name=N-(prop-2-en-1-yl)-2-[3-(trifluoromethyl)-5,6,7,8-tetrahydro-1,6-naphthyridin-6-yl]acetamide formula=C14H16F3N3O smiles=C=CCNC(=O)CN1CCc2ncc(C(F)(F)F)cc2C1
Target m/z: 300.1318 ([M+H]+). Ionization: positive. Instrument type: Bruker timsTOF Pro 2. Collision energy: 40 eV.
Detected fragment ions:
strong (>30%): 215.080 [C10H10F3N2+]
medium (5-30%): 186.053 [C9H7F3N+] 188.069 [C9H9F3N+]
weak (<5%): 117.058 [C8H7N+] 174.054 [C8H7F3N+]
